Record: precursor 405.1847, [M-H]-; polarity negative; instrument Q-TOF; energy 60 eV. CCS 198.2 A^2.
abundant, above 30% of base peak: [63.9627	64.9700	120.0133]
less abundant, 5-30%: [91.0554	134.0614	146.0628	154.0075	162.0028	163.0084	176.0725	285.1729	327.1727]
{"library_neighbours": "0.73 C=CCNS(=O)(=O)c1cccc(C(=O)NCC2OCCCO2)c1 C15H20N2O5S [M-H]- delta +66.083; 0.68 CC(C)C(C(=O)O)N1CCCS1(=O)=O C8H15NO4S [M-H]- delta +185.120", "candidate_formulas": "C21H30N2O4S (-1.6 ppm), C13H32ClFN6O3S (-2.3 ppm), C18H32Cl2N4O2 (+4.3 ppm), C13H30Cl2F2N8 (-4.6 ppm); 110 CHNOPSFCl formulas within 10 ppm", "formula": "C21H30N2O4S", "fragments": "285.1729 C18H23NO2-, 176.0725 C10H10NO2-, 162.0028 C8H4NOS-, 134.0614 C8H8NO-, 120.0133 C3H6NO2S-, 91.0554 C7H7-, 64.9700 HO2S-, 63.9627 O2S-", "rdbe": "8", "smiles": "Cc1ccc(S(=O)(=O)NC2CC2)cc1C(=O)NCC1CCC2(CCCCC2)O1", "name": "5-(cyclopropylsulfamoyl)-2-methyl-N-({1-oxaspiro[4.5]decan-2-yl}methyl)benzamide"}
